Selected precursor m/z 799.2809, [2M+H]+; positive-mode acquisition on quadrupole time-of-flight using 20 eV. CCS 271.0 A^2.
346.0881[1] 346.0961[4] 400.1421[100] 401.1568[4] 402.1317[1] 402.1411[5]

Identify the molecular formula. C21H22ClN3O3
What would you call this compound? 2-chloro-N-{[2-(cyclopropylmethoxy)pyridin-4-yl]methyl}-5-(2-oxopyrrolidin-1-yl)benzamide
Which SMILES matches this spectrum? c1(N2CCCC2=O)ccc(Cl)c(C(=O)NCc2ccnc(OCC3CC3)c2)c1
